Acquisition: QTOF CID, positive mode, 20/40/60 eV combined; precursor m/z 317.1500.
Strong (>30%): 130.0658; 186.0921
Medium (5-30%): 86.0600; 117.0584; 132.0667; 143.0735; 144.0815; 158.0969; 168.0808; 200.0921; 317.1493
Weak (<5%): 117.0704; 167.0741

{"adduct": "[M+H]+", "neutral_mass": "316.1423", "precursor_ion": "C17H21N2O4+", "fragments": "186.0921 C12H12NO+; 144.0815 C10H10N+; 130.0658 C9H8N+", "formula": "C17H20N2O4", "groups": "carboxylic acid, amide, benzene ring, indole, morpholine", "name": "4-[4-(1H-indol-3-yl)butanoyl]morpholine-2-carboxylic acid", "smiles": "O=C(O)C1CN(C(=O)CCCc2c[nH]c3ccccc23)CCO1"}
